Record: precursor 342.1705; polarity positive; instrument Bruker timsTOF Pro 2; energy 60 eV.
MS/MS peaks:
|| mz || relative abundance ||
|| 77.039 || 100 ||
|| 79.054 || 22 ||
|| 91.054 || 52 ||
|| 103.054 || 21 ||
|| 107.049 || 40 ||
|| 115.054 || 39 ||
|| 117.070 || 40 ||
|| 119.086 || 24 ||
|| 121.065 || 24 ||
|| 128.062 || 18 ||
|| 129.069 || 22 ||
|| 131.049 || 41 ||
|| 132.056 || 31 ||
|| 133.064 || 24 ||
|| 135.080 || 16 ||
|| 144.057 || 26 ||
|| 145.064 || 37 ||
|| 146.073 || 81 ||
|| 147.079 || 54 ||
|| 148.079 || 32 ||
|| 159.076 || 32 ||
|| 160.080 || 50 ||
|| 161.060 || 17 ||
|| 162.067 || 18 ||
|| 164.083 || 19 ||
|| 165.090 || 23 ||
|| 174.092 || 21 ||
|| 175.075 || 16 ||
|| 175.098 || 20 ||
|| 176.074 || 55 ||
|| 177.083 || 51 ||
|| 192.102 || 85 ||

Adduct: [M+H]+
Formula: C20H23NO4
Smiles: COc1cc2c(cc1OC)CCN(C(=O)COc1ccccc1)CC2
